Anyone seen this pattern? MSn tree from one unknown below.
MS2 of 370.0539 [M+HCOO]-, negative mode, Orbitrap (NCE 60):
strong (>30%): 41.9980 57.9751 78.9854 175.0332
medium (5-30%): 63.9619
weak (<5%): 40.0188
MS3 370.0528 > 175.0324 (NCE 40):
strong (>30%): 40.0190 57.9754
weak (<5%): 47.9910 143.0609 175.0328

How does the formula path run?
C14H16N3O5S2- -(C5H9NO5S)-> C9H7N2S-
{"formula": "C13H15N3O3S2", "smiles": "CS(=O)(=O)CCNC(=O)Nc1cc(-c2ccccc2)ns1"}
